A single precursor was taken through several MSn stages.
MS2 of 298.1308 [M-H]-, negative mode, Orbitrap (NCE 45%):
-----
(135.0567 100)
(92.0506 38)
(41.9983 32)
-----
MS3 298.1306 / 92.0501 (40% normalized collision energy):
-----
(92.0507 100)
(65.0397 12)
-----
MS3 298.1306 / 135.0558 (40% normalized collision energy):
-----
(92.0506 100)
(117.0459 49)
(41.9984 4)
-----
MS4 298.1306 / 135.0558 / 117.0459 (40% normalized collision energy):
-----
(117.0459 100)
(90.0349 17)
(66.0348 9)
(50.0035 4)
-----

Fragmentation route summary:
C15H16N5O2-, minus C9H10N4O2 gives C6H6N-
C15H16N5O2-, minus C8H9N3O gives C7H7N2O-, minus H2O gives C7H5N2-
1. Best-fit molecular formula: C15H17N5O2
2. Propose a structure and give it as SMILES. n1nn(C)c2c1CCC(C(=O)Nc1ccc(C(N)=O)cc1)C2
3. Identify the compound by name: N-(4-carbamoylphenyl)-1-methyl-4,5,6,7-tetrahydro-1H-1,2,3-benzotriazole-6-carboxamide
